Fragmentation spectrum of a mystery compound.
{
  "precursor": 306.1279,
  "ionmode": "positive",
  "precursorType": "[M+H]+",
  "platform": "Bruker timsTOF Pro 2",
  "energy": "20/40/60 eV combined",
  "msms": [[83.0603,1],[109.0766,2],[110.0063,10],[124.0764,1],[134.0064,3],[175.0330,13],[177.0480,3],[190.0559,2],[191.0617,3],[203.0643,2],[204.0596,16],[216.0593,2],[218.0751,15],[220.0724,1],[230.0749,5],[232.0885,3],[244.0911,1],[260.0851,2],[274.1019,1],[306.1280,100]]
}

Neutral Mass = 305.1198
Precursor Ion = C15H20N3O2S+
Fragments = 218.0751 C11H12N3S+; 204.0596 C10H10N3S+; 175.0330 C9H7N2S+
Neutral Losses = C4H8O2 (C4H8O2) to 218.0751
Formula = C15H19N3O2S
Rdbe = 8
Groups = methoxy; aniline nitrogen; morpholine; thiophene; pyrimidine
Smiles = COCC1CN(c2cc(C)nc(-c3cccs3)n2)CCO1
